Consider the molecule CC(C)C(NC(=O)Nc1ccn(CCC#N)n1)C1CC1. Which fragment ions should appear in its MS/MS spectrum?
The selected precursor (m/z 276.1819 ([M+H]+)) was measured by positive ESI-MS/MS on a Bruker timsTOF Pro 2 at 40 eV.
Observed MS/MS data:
(180.0981) 4 | (180.0848) 3 | (175.0619) 3 <C8H7N4O+> | (163.0615) 24 <C7H7N4O+> | (153.1370) 4 | (122.0483) 3 | (114.1277) 32 <C7H16N+> | (110.0350) 100 <C4H4N3O+> | (97.1001) 9 <C7H13+> | (96.0565) 4 <C4H6N3+> | (84.0546) 11 <C3H6N3+> | (82.0401) 12 <C3H4N3+> | (79.0540) 5 <C6H7+> | (72.0799) 10 <C4H10N+> | (70.0673) 4
